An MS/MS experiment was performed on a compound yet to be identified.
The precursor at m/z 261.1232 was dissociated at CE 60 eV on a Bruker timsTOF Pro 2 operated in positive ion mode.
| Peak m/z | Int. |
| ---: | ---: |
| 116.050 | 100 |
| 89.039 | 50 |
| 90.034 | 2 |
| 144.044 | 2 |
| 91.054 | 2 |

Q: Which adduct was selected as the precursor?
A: [M+H]+
Q: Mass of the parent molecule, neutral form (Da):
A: 260.1161
Q: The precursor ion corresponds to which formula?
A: C14H17N2O3+
Q: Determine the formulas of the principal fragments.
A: 116.050 C8H6N+
Q: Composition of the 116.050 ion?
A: C8H6N+
Q: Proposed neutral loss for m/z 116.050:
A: C6H11NO3
Q: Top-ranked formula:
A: C14H16N2O3
Q: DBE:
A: 8
Q: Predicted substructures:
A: carboxylic acid; amide; benzene ring; indole
Q: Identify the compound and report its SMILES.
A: CC(CCC(=O)O)NC(=O)c1cccc2cc[nH]c12
